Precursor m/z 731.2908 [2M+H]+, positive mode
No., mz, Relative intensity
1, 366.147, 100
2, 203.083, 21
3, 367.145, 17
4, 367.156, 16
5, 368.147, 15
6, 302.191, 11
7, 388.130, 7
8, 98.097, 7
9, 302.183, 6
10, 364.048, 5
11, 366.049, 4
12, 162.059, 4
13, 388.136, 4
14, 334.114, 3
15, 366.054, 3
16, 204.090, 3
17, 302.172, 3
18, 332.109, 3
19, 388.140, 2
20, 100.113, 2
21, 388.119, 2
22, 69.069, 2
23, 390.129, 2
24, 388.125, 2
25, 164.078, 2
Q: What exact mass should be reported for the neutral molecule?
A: 365.1409
Q: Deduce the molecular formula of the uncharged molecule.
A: C17H23N3O4S
Q: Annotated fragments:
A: 203.083 C11H11N2O2+; 162.059 C6H12NO2S+; 98.097 C6H12N+
Q: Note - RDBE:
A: 8
Q: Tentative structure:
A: CC1CCCN(S(=O)(=O)Nc2ccc(C3CC(=O)NC(=O)C3)cc2)C1
Q: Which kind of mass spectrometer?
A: Bruker timsTOF Pro 2
Q: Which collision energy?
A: 40 eV
Q: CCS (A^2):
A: 252.7
